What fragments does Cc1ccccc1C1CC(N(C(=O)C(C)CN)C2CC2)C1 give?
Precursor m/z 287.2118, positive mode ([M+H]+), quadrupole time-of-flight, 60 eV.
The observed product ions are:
{"msms": [[77.0387,0.13,"C6H5+"],[79.0545,0.15,"C6H7+"],[91.0542,0.37,"C7H7+"],[103.0551,0.15,"C8H7+"],[105.0701,1.00,"C8H9+"],[115.0545,0.61,"C9H7+"],[116.0628,0.10,"C9H8+"],[117.0698,0.31,"C9H9+"],[127.0542,0.06,"C10H7+"],[128.0622,0.28,"C10H8+"],[129.0704,0.60,"C10H9+"],[130.0777,0.58,"C10H10+"],[143.0854,0.06,"C11H11+"],[145.1019,0.10,"C11H13+"]]}
Collision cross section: 178.8
